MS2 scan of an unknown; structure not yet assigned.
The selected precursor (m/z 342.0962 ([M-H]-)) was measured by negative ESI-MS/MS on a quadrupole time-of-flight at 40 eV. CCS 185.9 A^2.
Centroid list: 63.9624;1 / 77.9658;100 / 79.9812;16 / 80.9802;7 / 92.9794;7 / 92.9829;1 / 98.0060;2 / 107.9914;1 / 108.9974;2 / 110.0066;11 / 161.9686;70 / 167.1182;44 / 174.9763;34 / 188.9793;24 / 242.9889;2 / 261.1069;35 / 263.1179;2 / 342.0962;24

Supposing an [M-H]- ion, M works out to 342.0962 + 1.0073 = 343.1035 Da.
Note: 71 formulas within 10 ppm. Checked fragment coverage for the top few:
C9H16F3N7O2S -1.0 ppm, 100%
C12H21ClF2N3O2P +2.0 ppm, 99%
C10H20F2N5O2PS -2.5 ppm, 100%
C14H21N3O3S2 +3.0 ppm, 100%
C10H17F3N5O3P +4.0 ppm, 99%
Equal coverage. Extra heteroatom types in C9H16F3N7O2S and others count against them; C14H21N3O3S2 stands (+3.0 ppm, RDBE 6).
Main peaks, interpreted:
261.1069 C14H17N2OS-, loss of H3NO2S
188.9793 C5H5N2O2S2-, loss of C9H15NO
174.9763 C5H5NO2S2-, loss of C9H15N2O
167.1182 C9H15N2O-, loss of C5H5NO2S2
161.9686 C4H4NO2S2-, loss of C10H16N2O
79.9812 H2NO2S-, loss of C14H18N2OS
77.9658 NO2S-, loss of C14H20N2OS
Annotation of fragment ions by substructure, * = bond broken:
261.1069 *c1ccc(CNC(=O)C(C2CC2)N2CCCC2)s1
188.9793 *NCc1ccc(S(N)(=O)=O)s1
174.9763 *Cc1ccc(S(N)(=O)=O)s1
167.1182 *NC(=O)C(C1CC1)N1CCCC1
Hence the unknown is NS(=O)(=O)c1ccc(CNC(=O)C(C2CC2)N2CCCC2)s1, corresponding to C14H21N3O3S2.
